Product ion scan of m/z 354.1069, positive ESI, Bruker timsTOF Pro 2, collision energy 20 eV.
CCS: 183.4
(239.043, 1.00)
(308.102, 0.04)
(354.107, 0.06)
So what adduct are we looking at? [M+H]+
What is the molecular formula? C16H14F3N3O3
Formula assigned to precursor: C16H15F3N3O3+
Main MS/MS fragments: 308.102 C15H13F3N3O+, 239.043 C11H6F3N2O+
Observed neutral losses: CH2O2 (formic acid (or H2O + CO)) to 308.102
Total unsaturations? 10
Compound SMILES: c1cc(C(F)(F)F)nn1-c1ccc(C(=O)N2CCCC2C(=O)O)cc1
Can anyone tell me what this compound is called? 1-{4-[3-(trifluoromethyl)-1H-pyrazol-1-yl]benzoyl}pyrrolidine-2-carboxylic acid
